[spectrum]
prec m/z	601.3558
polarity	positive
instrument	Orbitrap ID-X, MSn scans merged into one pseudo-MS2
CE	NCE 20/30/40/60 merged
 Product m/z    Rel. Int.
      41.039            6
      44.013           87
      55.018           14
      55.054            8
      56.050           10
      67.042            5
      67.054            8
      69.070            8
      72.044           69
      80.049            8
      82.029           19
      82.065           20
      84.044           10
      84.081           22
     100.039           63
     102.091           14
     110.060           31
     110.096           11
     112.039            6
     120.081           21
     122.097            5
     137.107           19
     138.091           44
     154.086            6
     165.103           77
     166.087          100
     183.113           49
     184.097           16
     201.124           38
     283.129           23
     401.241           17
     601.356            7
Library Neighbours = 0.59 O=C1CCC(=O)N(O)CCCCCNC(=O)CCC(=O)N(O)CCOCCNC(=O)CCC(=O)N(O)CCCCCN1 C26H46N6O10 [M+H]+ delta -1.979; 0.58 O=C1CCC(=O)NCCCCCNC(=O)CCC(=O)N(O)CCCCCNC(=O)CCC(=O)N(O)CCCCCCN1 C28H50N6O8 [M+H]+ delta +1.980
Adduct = [M+H]+
Formula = C27H48N6O9
Rdbe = 7
Class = Macrolactams
Np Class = Amino acids and Peptides / Oligopeptides / Cyclic peptides
Groups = lactam
Smiles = O=C1CCC(=O)N(O)CCCCCNC(=O)CCC(=O)N(O)CCCCCNC(=O)CCC(=O)N(O)CCCCCN1
Name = Nocardamine
